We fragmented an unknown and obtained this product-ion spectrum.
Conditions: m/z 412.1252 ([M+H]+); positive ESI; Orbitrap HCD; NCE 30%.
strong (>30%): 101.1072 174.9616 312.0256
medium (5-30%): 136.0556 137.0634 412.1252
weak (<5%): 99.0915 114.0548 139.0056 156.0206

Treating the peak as [M+H]+ leaves a neutral of 412.1252 - 1.0073 = 411.1179 Da.
Formula: C19H23ClFN3O2S, -1.0 ppm, RDBE 9 (one of 90 candidates at 5 ppm).
Fragments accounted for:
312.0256 C14H12ClFNO2S+, loss of C5H12N2
174.9616 C6H4ClO2S+, loss of C13H20FN3
136.0556 C8H7FN+, loss of C11H17ClN2O2S
101.1072 C5H13N2+, loss of C14H11ClFNO2S
99.0915 C5H11N2+, loss of C14H13ClFNO2S
Explained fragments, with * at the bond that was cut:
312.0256 *C(CNS(=O)(=O)c1ccc(Cl)cc1)c1ccc(F)cc1
174.9616 *S(=O)(=O)c1ccc(Cl)cc1
136.0556 *NCC(*)c1ccc(F)cc1
101.1072 *N1CCN(C)CC1
Hence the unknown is CN1CCN(C(CNS(=O)(=O)c2ccc(Cl)cc2)c2ccc(F)cc2)CC1, corresponding to C19H23ClFN3O2S.
